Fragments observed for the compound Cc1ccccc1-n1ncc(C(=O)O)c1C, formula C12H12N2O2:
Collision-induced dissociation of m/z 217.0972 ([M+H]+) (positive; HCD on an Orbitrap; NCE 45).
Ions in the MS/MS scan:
65.038 (10) 91.054 (100) [C7H7+] 105.070 (14) 106.065 (13) 117.057 (56) 130.065 (34) 131.073 (89) 132.068 (8) 132.081 (67) 133.076 (21) 144.081 (18) 145.076 (9) [C9H9N2+] 146.096 (27) 156.068 (15) [C10H8N2+] 156.081 (12) [C11H10N+] 158.084 (20) [C10H10N2+] 171.092 (15) [C11H11N2+] 173.107 (70) [C11H13N2+] 199.087 (30) [C12H11N2O+] 217.097 (49) [C12H13N2O2+]
